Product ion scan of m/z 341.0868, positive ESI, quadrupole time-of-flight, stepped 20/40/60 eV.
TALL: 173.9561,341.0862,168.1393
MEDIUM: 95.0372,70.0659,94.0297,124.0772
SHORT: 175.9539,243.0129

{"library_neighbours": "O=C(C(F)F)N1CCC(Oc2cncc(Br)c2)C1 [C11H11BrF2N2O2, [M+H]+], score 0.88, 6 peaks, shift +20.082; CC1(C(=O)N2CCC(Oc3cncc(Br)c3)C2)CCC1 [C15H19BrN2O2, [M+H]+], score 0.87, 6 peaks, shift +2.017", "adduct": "[M+H]+", "formula": "C15H21BrN2O2", "precursor_ion": "C15H22BrN2O2+", "smiles": "CCC(CC)C(=O)N1CCC(Oc2cncc(Br)c2)C1", "name": "1-{3-[(5-bromopyridin-3-yl)oxy]pyrrolidin-1-yl}-2-ethylbutan-1-one"}
